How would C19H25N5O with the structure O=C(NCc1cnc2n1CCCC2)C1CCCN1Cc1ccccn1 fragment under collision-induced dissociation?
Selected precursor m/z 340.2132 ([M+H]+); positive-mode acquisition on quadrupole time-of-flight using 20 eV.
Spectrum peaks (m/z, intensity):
123.092 4 [C7H11N2+]
135.092 85 [C8H11N2+]
161.108 23 [C10H13N2+]
189.103 4 [C11H13N2O+]
206.130 7 [C11H16N3O+]
340.213 100 [C19H26N5O+]
CCS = 183.8
